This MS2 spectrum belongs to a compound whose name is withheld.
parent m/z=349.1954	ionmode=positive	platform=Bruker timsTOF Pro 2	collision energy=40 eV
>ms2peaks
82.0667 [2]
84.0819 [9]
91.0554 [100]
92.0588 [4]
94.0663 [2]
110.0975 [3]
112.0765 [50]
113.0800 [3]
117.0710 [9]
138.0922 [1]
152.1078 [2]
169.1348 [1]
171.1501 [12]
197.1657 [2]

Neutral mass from [M+H]+: 349.1954 - 1.0073 = 348.1881 Da.
formula_candidates=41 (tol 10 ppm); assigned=C19H28N2O2S; error=+2.8 ppm; rdbe=7
Interpreting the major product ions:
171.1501 C9H19N2O+, loss of C10H10OS
112.0765 C6H10NO+, loss of C13H19NOS
110.0975 C7H12N+, loss of C12H17NO2S
91.0554 C7H7+, loss of C12H22N2O2S; benzyl/tropylium
84.0819 C5H10N+, loss of C14H19NO2S; tetrahydropyridinium (piperidine type)
Match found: C19H28N2O2S / CCCNC(=O)C1CCN(C(=O)C(C)SCc2ccccc2)CC1
